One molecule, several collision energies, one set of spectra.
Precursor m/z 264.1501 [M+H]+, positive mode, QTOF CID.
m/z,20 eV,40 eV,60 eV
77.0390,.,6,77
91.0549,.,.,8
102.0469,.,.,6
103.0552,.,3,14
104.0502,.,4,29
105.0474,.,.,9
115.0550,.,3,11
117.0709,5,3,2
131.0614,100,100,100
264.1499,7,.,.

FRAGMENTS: 131.0614 C8H7N2+, 115.0550 C9H7+, 103.0552 C8H7+, 77.0390 C6H5+
FORMULA: C17H17N3
SMILES: c1ccc2c(c1)CC2CNCc1cccc2cn[nH]c12
